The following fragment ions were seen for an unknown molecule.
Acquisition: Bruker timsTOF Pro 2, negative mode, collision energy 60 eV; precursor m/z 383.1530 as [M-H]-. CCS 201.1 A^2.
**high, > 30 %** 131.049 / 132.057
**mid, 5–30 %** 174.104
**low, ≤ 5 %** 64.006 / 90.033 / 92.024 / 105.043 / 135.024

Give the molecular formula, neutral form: C20H21FN4O3. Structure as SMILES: Cc1nc2c(cnn2C(C)C)cc1C(=O)NCC(C(=O)O)c1ccc(F)cc1.
